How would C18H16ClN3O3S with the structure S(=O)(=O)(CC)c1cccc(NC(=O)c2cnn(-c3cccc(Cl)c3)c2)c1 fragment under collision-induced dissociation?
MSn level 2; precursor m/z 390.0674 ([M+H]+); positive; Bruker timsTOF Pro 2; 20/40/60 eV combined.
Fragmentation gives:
strong (>30%): 205.017 [C10H6ClN2O+] 390.068 [C18H17ClN3O3S+]
medium (5-30%): 111.000 [C6H4Cl+] 138.011 142.053 150.011 178.006 179.037 [C9H8ClN2+]
weak (<5%): 149.016 177.022 [C9H6ClN2+] 179.004
Ion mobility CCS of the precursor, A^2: 204.2
